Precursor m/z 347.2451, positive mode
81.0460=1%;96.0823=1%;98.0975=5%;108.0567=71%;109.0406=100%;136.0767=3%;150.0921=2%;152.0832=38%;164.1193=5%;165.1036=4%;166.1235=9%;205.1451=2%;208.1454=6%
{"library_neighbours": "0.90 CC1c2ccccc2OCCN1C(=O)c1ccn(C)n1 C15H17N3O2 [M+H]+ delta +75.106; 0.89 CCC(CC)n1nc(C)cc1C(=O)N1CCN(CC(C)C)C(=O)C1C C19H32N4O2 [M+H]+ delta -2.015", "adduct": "[M+H]+", "neutral_mass": "346.2369", "candidate_formulas": "C17H35N2O3P (-2.0 ppm), C18H35ClN2O2 (-2.5 ppm), C19H30N4O2 (+2.7 ppm), C16H31F5N2 (-8.4 ppm); 16 CHNOPSFCl formulas within 10 ppm", "formula": "C19H30N4O2", "fragments": "208.1454 C11H18N3O+, 166.1235 C10H16NO+, 152.0832 C7H10N3O+, 109.0406 C5H5N2O+, 108.0567 C5H6N3+", "groups": "amide; piperazine; pyrazole", "smiles": "CCC(C)n1nc(C(=O)N2CCN(C(=O)C3CC3)CC2(C)C)cc1C", "name": "1-[1-(butan-2-yl)-5-methyl-1H-pyrazole-3-carbonyl]-4-cyclopropanecarbonyl-2,2-dimethylpiperazine", "instrument": "Bruker timsTOF Pro 2", "collision_energy": "60 eV", "ccs": "180.7"}
